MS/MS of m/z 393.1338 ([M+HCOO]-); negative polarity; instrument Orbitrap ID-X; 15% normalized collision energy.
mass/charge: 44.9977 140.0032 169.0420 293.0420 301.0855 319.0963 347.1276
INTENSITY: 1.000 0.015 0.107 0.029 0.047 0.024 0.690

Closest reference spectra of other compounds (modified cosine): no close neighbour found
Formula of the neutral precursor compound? C17H21ClN4O2
Losses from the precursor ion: CH2O2 (formic acid from the adduct) to 347.1276
Elucidated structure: Cn1nnc2c1CC(NC(=O)Cc1cccc(Cl)c1OCC)CC2
